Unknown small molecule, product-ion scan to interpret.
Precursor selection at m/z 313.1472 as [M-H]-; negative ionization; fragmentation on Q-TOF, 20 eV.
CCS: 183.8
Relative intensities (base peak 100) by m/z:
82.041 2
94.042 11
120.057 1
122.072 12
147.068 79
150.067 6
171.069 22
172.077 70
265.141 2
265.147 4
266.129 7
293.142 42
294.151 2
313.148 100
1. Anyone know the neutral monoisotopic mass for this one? 314.1543
2. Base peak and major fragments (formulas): 293.142 C17H17N4O-; 266.129 C16H16N3O-; 172.077 C11H10NO-; 147.068 C7H7N4-; 122.072 C6H8N3-
3. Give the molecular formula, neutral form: C17H19FN4O
4. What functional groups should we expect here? amide; benzene ring; aryl fluoride
5. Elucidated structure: O=C(NCc1ccc(C2CC2)cc1F)C1CCc2nncn2C1
